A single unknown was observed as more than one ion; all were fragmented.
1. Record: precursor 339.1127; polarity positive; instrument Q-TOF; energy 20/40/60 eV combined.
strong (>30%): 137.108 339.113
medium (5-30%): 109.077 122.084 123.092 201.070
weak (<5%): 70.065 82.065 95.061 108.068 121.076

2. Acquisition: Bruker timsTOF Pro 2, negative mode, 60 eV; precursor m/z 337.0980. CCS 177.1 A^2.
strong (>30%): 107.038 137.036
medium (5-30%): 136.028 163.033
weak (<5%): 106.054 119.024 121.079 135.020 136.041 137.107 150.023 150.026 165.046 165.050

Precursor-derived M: 338.1054 from 339.1127 as [M+H]+, 338.1053 from 337.0980 as [M-H]-.
FORMULA	C14H18N4O4S
FRAGMENTS	from the [M+H]+ precursor, 201.070 C8H13N2O2S+; 137.108 C8H13N2+; 123.092 C7H11N2+; 122.084 C7H10N2+; 109.077 C6H9N2+
SMILES	CCc1nn(C)c(CC)c1S(=O)(=O)Nc1ccc([N+](=O)[O-])cc1
NAME	3,5-diethyl-1-methyl-N-(4-nitrophenyl)-1H-pyrazole-4-sulfonamide
